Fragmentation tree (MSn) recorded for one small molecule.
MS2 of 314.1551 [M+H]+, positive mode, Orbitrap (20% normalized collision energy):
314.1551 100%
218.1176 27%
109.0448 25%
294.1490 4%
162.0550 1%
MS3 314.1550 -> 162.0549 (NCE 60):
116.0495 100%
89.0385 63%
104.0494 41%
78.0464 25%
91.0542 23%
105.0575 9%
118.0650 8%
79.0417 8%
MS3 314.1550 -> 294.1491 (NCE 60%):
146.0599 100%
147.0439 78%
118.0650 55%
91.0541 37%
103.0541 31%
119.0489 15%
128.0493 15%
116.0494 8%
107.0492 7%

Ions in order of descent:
C19H21FNO2+ -(C10H13F)-> C9H8NO2+
C19H21FNO2+ -(FH)-> C19H20NO2+
FORMULA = C19H20FNO2
SMILES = c1(OCCC)cccc2c1CCN(Cc1ccc(F)cc1)C2=O
